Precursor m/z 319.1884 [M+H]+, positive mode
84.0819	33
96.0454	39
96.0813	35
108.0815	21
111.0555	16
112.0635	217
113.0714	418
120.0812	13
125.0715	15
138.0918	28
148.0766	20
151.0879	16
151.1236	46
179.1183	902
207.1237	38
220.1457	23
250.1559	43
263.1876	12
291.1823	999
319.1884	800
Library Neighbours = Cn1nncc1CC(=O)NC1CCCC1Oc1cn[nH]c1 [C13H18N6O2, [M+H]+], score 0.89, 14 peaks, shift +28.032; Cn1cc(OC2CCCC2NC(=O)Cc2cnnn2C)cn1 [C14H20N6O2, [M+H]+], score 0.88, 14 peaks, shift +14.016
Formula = C15H22N6O2
Smiles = CCn1cc(OC2CCCC2NC(=O)Cc2cnnn2C)cn1
Name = N-[(1S,2R)-2-[(1-ethyl-1H-pyrazol-4-yl)oxy]cyclopentyl]-2-(1-methyl-1H-1,2,3-triazol-5-yl)acetamide
Instrument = Bruker timsTOF Pro 2
Collision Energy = 20 eV
Ccs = 170.4
